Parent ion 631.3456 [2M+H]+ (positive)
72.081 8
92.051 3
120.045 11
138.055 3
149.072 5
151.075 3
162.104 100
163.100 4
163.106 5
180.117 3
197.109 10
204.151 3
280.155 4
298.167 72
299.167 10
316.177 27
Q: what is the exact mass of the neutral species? 315.1695
Predicted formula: C16H21N5O2
Assigned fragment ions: 316.177 C16H22N5O2+; 298.167 C16H20N5O+; 162.104 C9H12N3+; 120.045 C7H6NO+; 72.081 C4H10N+
Tentative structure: Cc1cccnc1C(=O)NCC1CC(c2nncn2C)CC1O
Known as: N-{[(1R,2R,4S)-2-hydroxy-4-(4-methyl-4H-1,2,4-triazol-3-yl)cyclopentyl]methyl}-3-methylpyridine-2-carboxamide
Instrument: Bruker timsTOF Pro 2
Energy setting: 60 eV
CCS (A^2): 244.1
